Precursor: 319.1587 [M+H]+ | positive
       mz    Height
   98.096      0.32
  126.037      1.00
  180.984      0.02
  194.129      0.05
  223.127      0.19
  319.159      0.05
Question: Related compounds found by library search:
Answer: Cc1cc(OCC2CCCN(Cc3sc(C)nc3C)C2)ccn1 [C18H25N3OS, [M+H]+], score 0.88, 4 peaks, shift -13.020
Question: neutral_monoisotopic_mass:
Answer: 318.1514
Question: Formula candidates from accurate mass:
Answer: C16H22N4OS (0.0 ppm), C14H24FN2O3P (+1.8 ppm), C11H25F2N2O4P (-1.8 ppm), C9H19FN10S (+4.8 ppm); 17 CHNOPSFCl formulas within 5 ppm
Question: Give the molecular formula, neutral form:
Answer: C16H22N4OS
Question: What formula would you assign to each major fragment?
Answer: 223.127 C12H19N2S+, 126.037 C6H8NS+, 98.096 C6H12N+
Question: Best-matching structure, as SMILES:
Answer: Cc1nc(C)c(CN2CCC(COc3cnccn3)CC2)s1
Question: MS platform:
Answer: Orbitrap ID-X
Question: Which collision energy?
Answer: 20% (normalized)
